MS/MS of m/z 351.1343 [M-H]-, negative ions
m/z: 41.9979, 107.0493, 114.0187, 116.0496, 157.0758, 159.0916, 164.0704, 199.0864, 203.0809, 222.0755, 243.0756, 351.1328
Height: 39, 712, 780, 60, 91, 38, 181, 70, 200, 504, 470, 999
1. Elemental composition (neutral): C20H20N2O4
2. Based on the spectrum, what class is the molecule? Organic acids and derivatives > Carboxylic acids and derivatives > Amino acids, peptides, and analogues
3. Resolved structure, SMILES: O=C(O)C(Cc1c[nH]c2ccccc12)NC(=O)COc1ccccc1C
4. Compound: 3-indol-3-yl-2-[2-(2-methylphenoxy)acetylamino]propanoic acid
5. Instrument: Orbitrap ID-X
6. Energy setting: 20% (normalized)
